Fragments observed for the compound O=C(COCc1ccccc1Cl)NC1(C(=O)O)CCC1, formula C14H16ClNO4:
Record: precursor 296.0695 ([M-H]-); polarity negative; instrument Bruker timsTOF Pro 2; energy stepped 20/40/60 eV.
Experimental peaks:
high, >30%: 114.0556 [C5H8NO2-]	296.0690 [C14H15ClNO4-]
mid, 5-30%: 84.0453 [C4H6NO-]	112.0760 [C6H10NO-]	125.0158 [C7H6Cl-]	126.0558 [C6H8NO2-]	170.0460 [C7H8NO4-]	171.0540 [C7H9NO4-]	268.0382 [C12H11ClNO4-]
low, <5%: 86.0247 [C3H4NO2-]	96.0456 [C5H6NO-]	98.0242 [C4H4NO2-]
CCS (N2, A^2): 237.8
